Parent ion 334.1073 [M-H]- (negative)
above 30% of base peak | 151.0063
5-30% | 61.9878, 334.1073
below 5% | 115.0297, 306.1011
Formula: C15H18ClN5O2
Smiles: CC1(C)CC(NC(=O)c2ccc(-n3cnnn3)cc2Cl)CCO1
Instrument: Orbitrap ID-X
Collision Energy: NCE 20
